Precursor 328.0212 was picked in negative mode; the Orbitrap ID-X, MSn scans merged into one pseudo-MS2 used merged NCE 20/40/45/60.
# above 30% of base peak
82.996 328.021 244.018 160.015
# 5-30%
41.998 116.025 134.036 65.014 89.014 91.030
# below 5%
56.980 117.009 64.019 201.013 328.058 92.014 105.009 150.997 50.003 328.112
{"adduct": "[M-H]-", "diagnostic_ions": "41.998 = cyanate", "formula": "C15H11N3O2S2", "smiles": "c1csc(C(=O)Nc2cccc(NC(=O)c3cccs3)n2)c1"}
